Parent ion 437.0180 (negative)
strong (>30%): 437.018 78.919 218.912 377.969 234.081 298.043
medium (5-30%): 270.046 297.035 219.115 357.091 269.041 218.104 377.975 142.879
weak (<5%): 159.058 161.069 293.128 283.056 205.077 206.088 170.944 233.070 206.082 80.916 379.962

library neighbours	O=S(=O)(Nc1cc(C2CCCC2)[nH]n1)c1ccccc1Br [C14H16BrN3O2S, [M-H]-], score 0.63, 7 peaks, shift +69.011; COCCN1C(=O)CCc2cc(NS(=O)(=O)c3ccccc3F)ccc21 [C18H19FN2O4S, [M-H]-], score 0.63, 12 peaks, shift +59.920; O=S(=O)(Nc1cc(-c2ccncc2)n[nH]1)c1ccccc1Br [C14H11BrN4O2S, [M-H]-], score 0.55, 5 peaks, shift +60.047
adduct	[M-H]-
formula	C18H19BrN2O4S
precursor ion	C18H18BrN2O4S-
diagnostic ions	78.919 = bromide
groups	lactam; methoxy; aniline nitrogen; sulfonamide; benzene ring; aryl bromide
smiles	COCCN1C(=O)CCc2cc(NS(=O)(=O)c3ccccc3Br)ccc21
instrument	Bruker timsTOF Pro 2
collision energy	40 eV
ccs	193.9
